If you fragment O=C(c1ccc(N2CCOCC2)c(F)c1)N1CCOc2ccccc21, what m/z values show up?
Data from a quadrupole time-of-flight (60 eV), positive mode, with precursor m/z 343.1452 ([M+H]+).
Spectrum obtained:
big peaks (30-100%): 137.064 [C8H8FN+]	208.078 [C11H11FNO2+]	109.046 [C7H6F+]	123.050 [C7H6FN+]	164.051 [C9H7FNO+]	136.056 [C8H7FN+]
mid-size peaks (5-30%): 116.050	122.041 [C7H5FN+]	135.049 [C8H6FN+]	180.083 [C10H11FNO+]	108.038 [C7H5F+]	106.066
CCS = 182.9
